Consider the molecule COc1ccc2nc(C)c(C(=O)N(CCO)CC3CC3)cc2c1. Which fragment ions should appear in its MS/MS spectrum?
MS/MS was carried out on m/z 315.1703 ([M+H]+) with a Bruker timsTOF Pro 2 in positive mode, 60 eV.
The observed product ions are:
Peak m/z  Relative  Annotation
102.0467  16.7
115.0546  31.2
116.0522  9.8
128.0506  10.9  C9H6N+
129.0576  100.0  C9H7N+
130.0420  5.0
131.0732  47.6  C9H9N+
140.0502  6.3  C10H6N+
141.0579  17.6  C10H7N+
142.0645  8.8  C10H8N+
143.0729  9.6  C10H9N+
144.0810  4.7  C10H10N+
145.0655  22.2
156.0449  4.2  C10H6NO+
157.0526  74.4  C10H7NO+
159.0684  33.3  C10H9NO+
172.0763  98.2  C11H10NO+
174.0913  6.9  C11H12NO+
187.0632  5.5  C11H9NO2+
202.0867  7.8  C12H12NO2+
